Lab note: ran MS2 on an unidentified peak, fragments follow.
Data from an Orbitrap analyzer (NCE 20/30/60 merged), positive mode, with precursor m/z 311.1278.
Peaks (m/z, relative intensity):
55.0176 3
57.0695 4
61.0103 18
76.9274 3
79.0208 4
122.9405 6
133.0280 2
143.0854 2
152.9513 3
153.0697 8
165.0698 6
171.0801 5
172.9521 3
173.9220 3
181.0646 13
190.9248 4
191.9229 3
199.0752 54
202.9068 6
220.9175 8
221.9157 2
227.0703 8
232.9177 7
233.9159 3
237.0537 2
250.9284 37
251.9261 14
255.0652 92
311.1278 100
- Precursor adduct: [M+H]+
- Exact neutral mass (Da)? 310.1205
- The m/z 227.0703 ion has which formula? C14H11O3+
- Substructure-indicative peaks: 57.0695 = butyl cation
- So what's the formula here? C19H18O4
- how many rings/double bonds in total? 11
- Identify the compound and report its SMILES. o1c(=O)c(-c2ccc(OCCCC)cc2)cc2ccc(O)cc12
